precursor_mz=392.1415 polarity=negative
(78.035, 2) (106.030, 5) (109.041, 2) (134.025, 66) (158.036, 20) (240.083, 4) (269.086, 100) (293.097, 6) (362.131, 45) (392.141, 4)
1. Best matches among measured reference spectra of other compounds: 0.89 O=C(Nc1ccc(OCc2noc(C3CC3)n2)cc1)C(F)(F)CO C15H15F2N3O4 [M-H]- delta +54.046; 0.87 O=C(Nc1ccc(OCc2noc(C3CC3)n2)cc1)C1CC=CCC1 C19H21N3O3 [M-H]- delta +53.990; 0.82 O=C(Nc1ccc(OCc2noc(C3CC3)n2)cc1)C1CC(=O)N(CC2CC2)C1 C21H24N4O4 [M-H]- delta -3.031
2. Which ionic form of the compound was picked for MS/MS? [M-H]-
3. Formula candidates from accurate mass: C22H20FN3O3 (-0.2 ppm), C19H27ClF3NS (-4.3 ppm), C30H19N (-7.6 ppm); 119 CHNOPSFCl formulas within 10 ppm
4. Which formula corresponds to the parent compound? C22H20FN3O3
5. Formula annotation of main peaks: 362.131 C21H17FN3O2-; 269.086 C16H12FNO2-; 158.036 C8H4N3O-; 134.025 C7H4NO2-; 106.030 C6H4NO-
6. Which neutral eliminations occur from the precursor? CH2O (formaldehyde) to 362.131
7. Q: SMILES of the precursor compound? O=C(Nc1ccc(OCc2noc(C3CC3)n2)cc1)C1(c2ccc(F)cc2)CC1
8. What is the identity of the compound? N-{4-[(5-cyclopropyl-1,2,4-oxadiazol-3-yl)methoxy]phenyl}-1-(4-fluorophenyl)cyclopropane-1-carboxamide
9. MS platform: Bruker timsTOF Pro 2
10. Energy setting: stepped 20/40/60 eV
11. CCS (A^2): 202.1
